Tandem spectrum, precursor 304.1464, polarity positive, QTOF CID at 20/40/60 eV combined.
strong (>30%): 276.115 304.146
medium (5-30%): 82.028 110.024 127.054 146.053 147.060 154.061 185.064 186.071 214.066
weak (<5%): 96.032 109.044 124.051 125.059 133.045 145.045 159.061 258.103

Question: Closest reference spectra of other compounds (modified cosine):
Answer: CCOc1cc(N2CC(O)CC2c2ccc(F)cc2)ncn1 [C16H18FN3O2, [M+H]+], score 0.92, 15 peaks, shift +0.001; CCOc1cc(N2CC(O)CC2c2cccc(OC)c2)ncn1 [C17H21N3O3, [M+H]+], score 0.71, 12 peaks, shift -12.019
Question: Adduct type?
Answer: [M+H]+
Question: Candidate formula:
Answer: C16H18FN3O2
Question: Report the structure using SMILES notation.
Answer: CCOc1cc(N2CC(O)CC2c2cccc(F)c2)ncn1
Question: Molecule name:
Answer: 1-(6-ethoxypyrimidin-4-yl)-5-(3-fluorophenyl)pyrrolidin-3-ol
